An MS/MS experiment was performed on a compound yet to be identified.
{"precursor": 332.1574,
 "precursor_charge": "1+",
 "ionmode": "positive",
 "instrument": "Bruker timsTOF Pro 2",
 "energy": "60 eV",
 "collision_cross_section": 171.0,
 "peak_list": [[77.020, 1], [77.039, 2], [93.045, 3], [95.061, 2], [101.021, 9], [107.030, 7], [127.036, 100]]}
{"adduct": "[M+H]+", "fragments": "127.036 C7H5F2+", "formula": "C18H19F2N3O", "smiles": "Fc1cccc(F)c1CN(C(=O)c1cnc(C)cn1)C1CCCC1"}
